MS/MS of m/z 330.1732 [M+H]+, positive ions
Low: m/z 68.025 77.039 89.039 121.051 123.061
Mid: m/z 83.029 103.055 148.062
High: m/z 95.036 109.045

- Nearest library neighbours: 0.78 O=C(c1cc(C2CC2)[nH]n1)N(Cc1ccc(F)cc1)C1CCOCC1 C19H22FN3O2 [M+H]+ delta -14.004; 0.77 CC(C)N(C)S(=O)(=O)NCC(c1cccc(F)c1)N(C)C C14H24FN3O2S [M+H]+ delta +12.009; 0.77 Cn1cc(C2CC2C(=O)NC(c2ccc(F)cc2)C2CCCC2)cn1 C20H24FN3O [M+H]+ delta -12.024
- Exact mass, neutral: 329.1652
- Candidate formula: C17H20FN5O
- Enter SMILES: COCc1cc(NCC(C)(C)c2ccc(F)cc2)n2ncnc2n1
- Which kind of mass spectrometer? Bruker timsTOF Pro 2
- Energy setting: 60 eV
- Collision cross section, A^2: 172.8
